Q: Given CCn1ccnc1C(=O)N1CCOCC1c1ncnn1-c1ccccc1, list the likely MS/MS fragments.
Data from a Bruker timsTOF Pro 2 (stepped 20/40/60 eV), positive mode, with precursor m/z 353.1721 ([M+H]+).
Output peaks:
strong (>30%): 123.0562 [C6H7N2O+] 353.1727 [C18H21N6O2+]
medium (5-30%): 95.0247 [C4H3N2O+] 166.0980 [C8H12N3O+] 208.1087 [C10H14N3O2+] 268.1193
weak (<5%): 97.0766 [C5H9N2+] 146.0718 [C8H8N3+] 257.1036 [C13H13N4O2+]
